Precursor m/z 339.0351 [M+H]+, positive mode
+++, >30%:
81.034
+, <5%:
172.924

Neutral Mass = 338.0266
Formula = C14H15BrN2O3
Rdbe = 8
Smiles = O=C(c1coc(Br)c1)N1CCN(Cc2ccco2)CC1
Instrument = Bruker timsTOF Pro 2
Collision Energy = 40 eV
